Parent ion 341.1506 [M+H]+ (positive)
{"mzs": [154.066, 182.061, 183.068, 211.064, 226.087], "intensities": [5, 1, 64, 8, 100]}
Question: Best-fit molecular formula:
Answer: C19H20N2O4
Question: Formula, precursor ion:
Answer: C19H21N2O4+
Question: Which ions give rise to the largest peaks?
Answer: 226.087 C14H12NO2+, 211.064 C13H9NO2+, 183.068 C12H9NO+
Question: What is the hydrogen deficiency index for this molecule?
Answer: 11
Question: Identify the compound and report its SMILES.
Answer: COc1cccc(Nc2ccccc2C(=O)N2CCC(C(=O)O)C2)c1
Question: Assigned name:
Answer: 1-{2-[(3-methoxyphenyl)amino]benzoyl}pyrrolidine-3-carboxylic acid
Question: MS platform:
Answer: Bruker timsTOF Pro 2
Question: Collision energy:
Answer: 20/40/60 eV combined
Question: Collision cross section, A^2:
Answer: 177.5
